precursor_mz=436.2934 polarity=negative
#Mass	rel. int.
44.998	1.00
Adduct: [M+HCOO]-
Candidate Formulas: C21H37N5O2 (+1.2 ppm), C21H45NOS2 (+2.4 ppm), C19H42N3O3P (-3.0 ppm), C16H38ClN9 (+3.4 ppm); 7 CHNOPSFCl formulas within 5 ppm
Formula: C21H37N5O2
Smiles: CCC1(CC)CCC(NC(=O)NCC2OCCN(C)C2c2cnn(C)c2)CC1
Instrument: Orbitrap ID-X
Collision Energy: 15% (normalized)
